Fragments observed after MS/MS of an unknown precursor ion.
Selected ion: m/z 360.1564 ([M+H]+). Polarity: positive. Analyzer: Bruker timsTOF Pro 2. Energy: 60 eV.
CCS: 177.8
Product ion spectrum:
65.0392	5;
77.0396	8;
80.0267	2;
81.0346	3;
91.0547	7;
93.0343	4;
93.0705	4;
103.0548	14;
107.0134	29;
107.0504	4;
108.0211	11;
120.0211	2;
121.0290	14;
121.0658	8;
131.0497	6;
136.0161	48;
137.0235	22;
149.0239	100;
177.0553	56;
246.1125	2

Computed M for [M+H]+: 360.1564 - 1.0073 = 359.1491
Within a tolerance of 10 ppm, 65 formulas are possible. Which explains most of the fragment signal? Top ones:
C11H21N9O3S +0.9 ppm, 100%
C18H21N3O5 +2.8 ppm, 100%
C16H18FN7O2 -4.1 ppm, 100%
Fragment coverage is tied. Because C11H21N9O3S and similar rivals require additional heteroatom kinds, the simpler C18H21N3O5 is chosen (+2.8 ppm; RDBE 10).
Explained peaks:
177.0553 C10H9O3+, loss of C8H13N3O2
149.0239 C8H5O3+, loss of C10H17N3O2
137.0235 C7H5O3+, loss of C11H17N3O2
121.0658 C8H9O+, loss of C10H13N3O4
121.0290 C7H5O2+, loss of C11H17N3O3
107.0134 C6H3O2+, loss of C12H19N3O3
103.0548 C8H7+, loss of C10H15N3O5
91.0547 C7H7+, loss of C11H15N3O5
77.0396 C6H5+, loss of C12H17N3O5; phenyl
Annotation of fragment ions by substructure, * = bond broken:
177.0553 *C(=O)c1cccc2c1OCCCO2
What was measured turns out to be Cn1cc(OC2COCC2NC(=O)c2cccc3c2OCCCO3)cn1, i.e. C18H21N3O5.
